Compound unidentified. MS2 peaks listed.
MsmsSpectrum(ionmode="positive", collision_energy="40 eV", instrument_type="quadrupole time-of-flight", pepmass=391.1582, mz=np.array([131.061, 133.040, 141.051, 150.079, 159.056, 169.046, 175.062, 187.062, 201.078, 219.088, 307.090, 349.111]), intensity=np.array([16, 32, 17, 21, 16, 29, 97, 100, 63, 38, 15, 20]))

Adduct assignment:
[M+H]+
Based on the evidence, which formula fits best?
C19H20F2N4O3
Compound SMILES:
CC(C)c1noc(-c2ccnc(NCC(O)COc3ccc(F)c(F)c3)c2)n1
